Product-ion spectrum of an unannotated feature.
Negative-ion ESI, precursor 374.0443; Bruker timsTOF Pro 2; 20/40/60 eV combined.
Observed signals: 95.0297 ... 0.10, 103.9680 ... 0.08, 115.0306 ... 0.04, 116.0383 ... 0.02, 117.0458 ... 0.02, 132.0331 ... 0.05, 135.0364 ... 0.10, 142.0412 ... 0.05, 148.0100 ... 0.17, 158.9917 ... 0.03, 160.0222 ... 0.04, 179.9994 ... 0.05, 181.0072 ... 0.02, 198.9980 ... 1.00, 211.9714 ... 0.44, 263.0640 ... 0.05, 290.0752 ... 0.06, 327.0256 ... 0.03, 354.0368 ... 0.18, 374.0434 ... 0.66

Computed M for [M-H]-: 374.0443 + 1.0073 = 375.0516
Entry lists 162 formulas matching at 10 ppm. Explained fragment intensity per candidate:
C11H13F4N3O5S +1.0 ppm, 97%
C10H11F5N5O3P -1.0 ppm, 95%
C17H14FN3O2S2 +1.1 ppm, 99%
C14H15F2N3O3S2 -1.9 ppm, 98%
C17H14FN3O2S2 and C14H15F2N3O3S2 tie on the fragments. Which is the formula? C17H14FN3O2S2 (+1.1 ppm, RDBE 12).
How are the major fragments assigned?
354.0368 C17H12N3O2S2-, loss of hydrogen fluoride (FH)
158.9917 C6H4FO2S-, loss of C11H9N3S
95.0297 C6H4F-, loss of C11H9N3O2S2
Putative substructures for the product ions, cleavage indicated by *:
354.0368 *c1ccccc1S(=O)(=O)Nc1nnc(C2(c3ccccc3)CC2)s1
158.9917 *S(=O)(=O)c1ccccc1F
95.0297 *c1ccccc1F
We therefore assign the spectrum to O=S(=O)(Nc1nnc(C2(c3ccccc3)CC2)s1)c1ccccc1F, a compound of formula C17H14FN3O2S2.
Other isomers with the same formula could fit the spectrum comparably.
